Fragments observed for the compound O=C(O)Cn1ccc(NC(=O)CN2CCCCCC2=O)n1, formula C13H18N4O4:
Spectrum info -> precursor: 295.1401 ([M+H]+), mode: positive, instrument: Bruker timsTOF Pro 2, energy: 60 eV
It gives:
Peak m/z,rel. int.,annotation
70.0658,28,C4H8N+
79.0546,56,C6H7+
81.0711,72,C6H9+
98.0971,1000,C6H12N+
126.0919,123,C7H12NO+
CCS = 236.9
